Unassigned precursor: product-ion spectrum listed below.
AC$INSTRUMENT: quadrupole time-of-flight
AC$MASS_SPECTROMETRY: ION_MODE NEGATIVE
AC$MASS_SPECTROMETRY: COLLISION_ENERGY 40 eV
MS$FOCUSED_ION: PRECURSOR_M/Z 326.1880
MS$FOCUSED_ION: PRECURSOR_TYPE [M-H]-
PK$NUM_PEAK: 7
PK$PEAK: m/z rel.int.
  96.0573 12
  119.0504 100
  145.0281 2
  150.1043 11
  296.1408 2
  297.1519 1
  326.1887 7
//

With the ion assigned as [M-H]-, the free molecule has mass 326.1880 + 1.0073 = 327.1953.
Accurate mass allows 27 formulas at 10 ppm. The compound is C19H25N3O2 (+1.8 ppm, 9 rings plus double bonds).
With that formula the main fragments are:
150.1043 C8H12N3-, loss of C11H12O2
119.0504 C8H7O-, loss of C11H17N3O
96.0573 C4H6N3-, loss of C15H18O2
Hence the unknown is CCOc1ccc(CCC(=O)Nc2c(C)cnn2CC2CC2)cc1, corresponding to C19H25N3O2.
